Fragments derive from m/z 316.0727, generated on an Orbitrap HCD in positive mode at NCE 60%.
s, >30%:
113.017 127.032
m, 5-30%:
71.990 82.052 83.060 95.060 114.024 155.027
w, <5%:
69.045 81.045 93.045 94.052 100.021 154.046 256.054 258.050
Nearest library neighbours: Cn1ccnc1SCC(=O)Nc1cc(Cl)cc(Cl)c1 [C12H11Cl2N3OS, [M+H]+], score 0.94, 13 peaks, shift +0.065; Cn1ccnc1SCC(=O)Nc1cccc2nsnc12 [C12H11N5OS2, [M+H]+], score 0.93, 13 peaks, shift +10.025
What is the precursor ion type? [M+H]+
What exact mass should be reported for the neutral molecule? 315.0653
From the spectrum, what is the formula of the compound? C13H12F3N3OS
Give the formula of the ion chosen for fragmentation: C13H13F3N3OS+
What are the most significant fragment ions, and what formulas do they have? 127.032 C5H7N2S+; 113.017 C4H5N2S+; 83.060 C4H7N2+
Key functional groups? amide; thioether; benzene ring; imidazole; trifluoromethyl
Write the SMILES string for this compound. Cn1ccnc1SCC(=O)Nc1ccccc1C(F)(F)F
